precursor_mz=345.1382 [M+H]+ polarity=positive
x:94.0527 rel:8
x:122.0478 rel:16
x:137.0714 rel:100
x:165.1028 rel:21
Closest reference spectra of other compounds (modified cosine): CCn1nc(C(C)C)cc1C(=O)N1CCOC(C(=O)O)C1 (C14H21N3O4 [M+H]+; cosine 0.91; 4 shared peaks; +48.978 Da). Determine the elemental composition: C17H20N4O2S. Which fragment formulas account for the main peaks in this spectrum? 165.1028 C9H13N2O+, 137.0714 C7H9N2O+, 122.0478 C6H6N2O+, 94.0527 C5H6N2+. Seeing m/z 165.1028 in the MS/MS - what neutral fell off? C8H8N2OS. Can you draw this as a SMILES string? CCn1nc(C(C)C)cc1C(=O)Nc1nc2c(OC)cccc2s1. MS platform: Bruker timsTOF Pro 2. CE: 60 eV. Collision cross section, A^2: 186.0.
